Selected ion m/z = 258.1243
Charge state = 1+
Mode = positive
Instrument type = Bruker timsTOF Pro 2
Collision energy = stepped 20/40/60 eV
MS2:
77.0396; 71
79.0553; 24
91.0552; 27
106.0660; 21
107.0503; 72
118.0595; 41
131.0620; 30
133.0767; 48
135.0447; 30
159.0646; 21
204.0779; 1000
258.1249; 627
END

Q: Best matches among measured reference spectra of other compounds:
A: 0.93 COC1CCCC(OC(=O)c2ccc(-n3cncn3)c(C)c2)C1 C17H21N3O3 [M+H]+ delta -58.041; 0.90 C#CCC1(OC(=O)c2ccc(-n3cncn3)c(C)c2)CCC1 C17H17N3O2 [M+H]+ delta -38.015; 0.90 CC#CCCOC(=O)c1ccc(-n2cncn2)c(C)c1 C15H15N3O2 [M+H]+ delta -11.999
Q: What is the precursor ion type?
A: [M+H]+
Q: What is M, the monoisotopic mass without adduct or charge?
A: 257.1164
Q: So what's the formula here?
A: C14H15N3O2
Q: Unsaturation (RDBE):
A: 9
Q: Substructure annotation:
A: ester, benzene ring
Q: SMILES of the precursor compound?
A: Cc1cc(C(=O)OC2CCC2)ccc1-n1cncn1
